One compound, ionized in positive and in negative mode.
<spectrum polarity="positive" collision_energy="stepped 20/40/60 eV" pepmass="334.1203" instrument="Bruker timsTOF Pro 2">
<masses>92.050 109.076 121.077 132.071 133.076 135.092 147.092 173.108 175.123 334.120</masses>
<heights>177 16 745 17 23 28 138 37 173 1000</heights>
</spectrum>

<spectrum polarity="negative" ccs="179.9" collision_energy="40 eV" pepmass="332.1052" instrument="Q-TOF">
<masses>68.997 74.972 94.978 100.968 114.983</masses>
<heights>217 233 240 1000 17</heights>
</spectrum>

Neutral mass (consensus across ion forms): 333.1130 from 334.1203 as [M+H]+, 333.1125 from 332.1052 as [M-H]-
Q: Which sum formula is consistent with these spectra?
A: C14H18F3N3OS
Q: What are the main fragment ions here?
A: from the [M+H]+ precursor, 175.123 C11H15N2+; 173.108 C11H13N2+; 147.092 C9H11N2+; 121.077 C7H9N2+; 92.050 C6H6N+
Q: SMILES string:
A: Cc1cccc(N2CCC(NC(=O)CSC(F)(F)F)CC2)n1
